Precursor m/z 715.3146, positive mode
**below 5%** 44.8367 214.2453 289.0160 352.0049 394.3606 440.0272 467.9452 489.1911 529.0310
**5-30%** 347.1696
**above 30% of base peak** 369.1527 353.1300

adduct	[2M+Na]+
formula	C17H22N4O4
fragments	369.1527 C17H22N4NaO4+
instrument	Bruker timsTOF Pro 2
collision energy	20 eV
ccs	248.0
